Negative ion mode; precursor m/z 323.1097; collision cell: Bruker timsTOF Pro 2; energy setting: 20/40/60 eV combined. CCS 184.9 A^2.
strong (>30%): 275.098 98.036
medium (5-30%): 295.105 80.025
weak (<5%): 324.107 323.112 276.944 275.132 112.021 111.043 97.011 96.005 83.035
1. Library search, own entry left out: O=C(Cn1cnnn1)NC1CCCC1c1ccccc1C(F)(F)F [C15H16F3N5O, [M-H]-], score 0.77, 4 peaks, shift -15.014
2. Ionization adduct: [M-H]-
3. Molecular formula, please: C13H17FN6OS
4. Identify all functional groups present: amide; tertiary amine; pyrrolidine; thiophene
5. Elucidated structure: O=C(Cn1cnnn1)NCC1CC(F)CN1Cc1cccs1
6. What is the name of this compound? N-{[(2S,4S)-4-fluoro-1-[(thiophen-2-yl)methyl]pyrrolidin-2-yl]methyl}-2-(1H-1,2,3,4-tetrazol-1-yl)acetamide
